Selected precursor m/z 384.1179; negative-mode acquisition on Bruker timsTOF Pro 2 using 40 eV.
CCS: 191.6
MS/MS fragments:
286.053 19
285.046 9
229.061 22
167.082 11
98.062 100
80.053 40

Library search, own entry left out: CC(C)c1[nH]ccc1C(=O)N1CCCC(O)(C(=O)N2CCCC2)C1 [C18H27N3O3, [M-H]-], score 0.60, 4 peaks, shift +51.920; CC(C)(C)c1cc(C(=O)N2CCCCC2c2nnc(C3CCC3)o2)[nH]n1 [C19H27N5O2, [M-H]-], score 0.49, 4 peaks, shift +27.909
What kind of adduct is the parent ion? [M-H]-
Suggest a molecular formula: C17H18F3N3O4
Annotate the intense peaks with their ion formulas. 229.061 C12H9N2O3-, 167.082 C8H11N2O2-, 98.062 C5H8NO-
Q: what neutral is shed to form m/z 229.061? C5H8F3NO
In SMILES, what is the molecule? C1CC(NC(=O)N2CC3CC2CO3)C(=O)N1c1cccc(OC(F)(F)F)c1
